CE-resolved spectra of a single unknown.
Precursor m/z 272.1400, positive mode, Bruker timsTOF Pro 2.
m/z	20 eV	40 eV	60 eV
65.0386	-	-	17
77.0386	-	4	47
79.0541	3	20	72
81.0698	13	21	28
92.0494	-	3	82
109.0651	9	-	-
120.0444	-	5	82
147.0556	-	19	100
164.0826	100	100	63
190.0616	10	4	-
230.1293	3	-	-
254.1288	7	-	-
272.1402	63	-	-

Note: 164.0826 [C8H10N3O+] is the top peak at low CE, replaced by 147.0556 [C8H7N2O+] once the energy is high.
Adduct	[M+H]+
Formula	C15H17N3O2
Smiles	Cc1oc2ncnc(NC(=O)C3CC3C3CC3)c2c1C
